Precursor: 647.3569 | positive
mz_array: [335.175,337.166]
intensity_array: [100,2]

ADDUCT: [2M+Na]+
NEUTRAL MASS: 312.1838
FORMULA: C19H24N2O2
INSTRUMENT: Bruker timsTOF Pro 2
COLLISION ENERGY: 20/40/60 eV combined
CCS: 247.5
